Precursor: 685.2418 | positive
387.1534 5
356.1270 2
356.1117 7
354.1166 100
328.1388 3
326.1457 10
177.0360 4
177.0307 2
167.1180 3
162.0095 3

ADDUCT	[2M+Na]+
FORMULA	C16H18FN5S
FRAGMENTS	354.1166 C16H18FN5NaS+
SMILES	C=CCn1c(C)nnc1SCc1nc2cc(F)ccc2n1CC
INSTRUMENT	Bruker timsTOF Pro 2
COLLISION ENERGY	stepped 20/40/60 eV
CCS	243.7
